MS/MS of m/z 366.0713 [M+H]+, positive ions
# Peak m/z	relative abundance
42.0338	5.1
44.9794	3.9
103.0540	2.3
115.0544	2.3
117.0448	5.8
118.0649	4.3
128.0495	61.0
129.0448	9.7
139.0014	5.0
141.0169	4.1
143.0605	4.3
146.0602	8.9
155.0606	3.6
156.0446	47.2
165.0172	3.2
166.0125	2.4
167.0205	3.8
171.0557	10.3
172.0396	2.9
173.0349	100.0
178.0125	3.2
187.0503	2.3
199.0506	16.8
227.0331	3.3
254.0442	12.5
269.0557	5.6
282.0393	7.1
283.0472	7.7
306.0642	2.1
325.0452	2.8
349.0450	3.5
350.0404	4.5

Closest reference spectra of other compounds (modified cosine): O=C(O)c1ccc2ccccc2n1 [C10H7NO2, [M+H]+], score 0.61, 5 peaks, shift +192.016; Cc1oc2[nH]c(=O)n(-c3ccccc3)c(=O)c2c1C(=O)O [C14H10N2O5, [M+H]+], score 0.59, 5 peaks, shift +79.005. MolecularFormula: C19H12FN3O2S. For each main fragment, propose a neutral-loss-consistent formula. 350.0404 C18H9FN3O2S+, 269.0557 C15H10FN2S+, 199.0506 C11H7N2O2+, 173.0349 C9H5N2O2+, 171.0557 C10H7N2O+, 129.0448 C8H5N2+, 117.0448 C7H5N2+, 42.0338 C2H4N+. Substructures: benzene ring, thiophene, aryl fluoride. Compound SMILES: CC1=NN=C(c2cc3c(F)cccc3s2)c2cc3oc(=O)[nH]c3cc2C1. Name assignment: Afizagabar. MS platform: Orbitrap ID-X. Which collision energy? NCE 60.
